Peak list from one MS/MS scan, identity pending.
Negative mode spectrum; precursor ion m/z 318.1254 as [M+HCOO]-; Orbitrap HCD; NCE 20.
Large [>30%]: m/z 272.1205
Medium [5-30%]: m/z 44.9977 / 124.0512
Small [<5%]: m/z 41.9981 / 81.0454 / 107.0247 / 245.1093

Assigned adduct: [M+HCOO]-. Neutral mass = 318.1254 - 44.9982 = 273.1272 Da.
There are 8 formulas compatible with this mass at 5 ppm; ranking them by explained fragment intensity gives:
C15H16FN3O -2.0 ppm, 100%
C7H18ClF2N7 -3.0 ppm, 80%
C17H20ClN -4.5 ppm, 80%
C17H20ClN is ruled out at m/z 124.0512, a fragment that C15H16FN3O explains as C5H6N3O-.
Preferred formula C15H16FN3O -- -2.0 ppm, RDBE 9, strongest fragment support.
Which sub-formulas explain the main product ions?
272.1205 C15H15FN3O-, loss of formic acid from the adduct (CH2O2)
124.0512 C5H6N3O-, loss of C11H11FO2
Pieces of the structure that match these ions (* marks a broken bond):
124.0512 *NC(=O)Cc1ccn[nH]1
With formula C15H16FN3O, the structure that explains the spectrum is CC1(c2ccc(F)cc2)CC1NC(=O)Cc1ccn[nH]1.
